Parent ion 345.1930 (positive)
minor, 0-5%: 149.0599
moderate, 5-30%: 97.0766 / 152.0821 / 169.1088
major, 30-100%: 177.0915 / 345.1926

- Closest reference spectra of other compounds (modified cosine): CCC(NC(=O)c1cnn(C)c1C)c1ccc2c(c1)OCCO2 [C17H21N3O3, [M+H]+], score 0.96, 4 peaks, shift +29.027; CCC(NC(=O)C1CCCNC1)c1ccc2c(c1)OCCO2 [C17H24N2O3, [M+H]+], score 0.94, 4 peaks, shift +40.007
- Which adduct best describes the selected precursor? [M+H]+
- Neutral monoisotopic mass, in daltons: 344.1848
- Formula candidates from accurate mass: C18H24N4O3 (+2.6 ppm), C12H26F2N4O5 (-4.1 ppm), C15H28ClF3N2O (+4.4 ppm), C13H25ClN8O (+5.1 ppm), C13H24F4N4O2 (+6.3 ppm); 42 CHNOPSFCl formulas within 10 ppm
- Formula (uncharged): C18H24N4O3
- Which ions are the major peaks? 177.0915 C11H13O2+; 169.1088 C7H13N4O+; 152.0821 C7H10N3O+
- Groups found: urea, benzene ring, pyrazole
- Proposed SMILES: CCOc1ccc2c(c1)C(NC(=O)NCc1cc(C)nn1C)CCO2
- Compound: 3-[(1,3-dimethyl-1H-pyrazol-5-yl)methyl]-1-(6-ethoxy-3,4-dihydro-2H-1-benzopyran-4-yl)urea
- Which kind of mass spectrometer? Bruker timsTOF Pro 2
- Energy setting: 20 eV
- Collision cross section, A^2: 174.5
